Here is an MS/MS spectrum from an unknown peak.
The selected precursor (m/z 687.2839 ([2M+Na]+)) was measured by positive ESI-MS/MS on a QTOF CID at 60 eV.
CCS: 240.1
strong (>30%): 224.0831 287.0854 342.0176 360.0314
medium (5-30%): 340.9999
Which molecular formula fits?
C16H20N4O4
Putative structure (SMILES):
CCOc1ncccc1C(=O)N1CCOC(C)C1c1nc(C)no1
Name:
(2R,3S)-4-(2-ethoxypyridine-3-carbonyl)-2-methyl-3-(3-methyl-1,2,4-oxadiazol-5-yl)morpholine
